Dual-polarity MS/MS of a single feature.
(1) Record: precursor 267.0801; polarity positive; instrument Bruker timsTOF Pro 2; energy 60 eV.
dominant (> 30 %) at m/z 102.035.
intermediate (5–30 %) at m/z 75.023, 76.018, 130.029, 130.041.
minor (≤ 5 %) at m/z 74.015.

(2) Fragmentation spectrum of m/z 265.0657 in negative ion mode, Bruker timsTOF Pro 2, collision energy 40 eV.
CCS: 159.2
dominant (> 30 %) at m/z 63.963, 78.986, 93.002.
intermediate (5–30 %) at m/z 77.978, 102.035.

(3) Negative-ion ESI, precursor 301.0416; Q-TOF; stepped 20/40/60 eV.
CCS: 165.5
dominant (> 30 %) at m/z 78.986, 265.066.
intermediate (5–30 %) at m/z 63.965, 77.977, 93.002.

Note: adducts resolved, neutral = 266.0728 from 267.0801 as [M+H]+; 266.0730 from 265.0657 as [M-H]-; 266.0722 from 301.0416 as [M+Cl]-.
Question: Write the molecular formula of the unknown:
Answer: C12H14N2O3S
Question: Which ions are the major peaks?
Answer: from the [M+Cl]- precursor, 265.066 C12H13N2O3S-, 93.002 C2H5O2S-, 78.986 CH3O2S-
Question: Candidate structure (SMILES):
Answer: c1cc(C#N)ccc1C(=O)NC(C)CS(C)(=O)=O
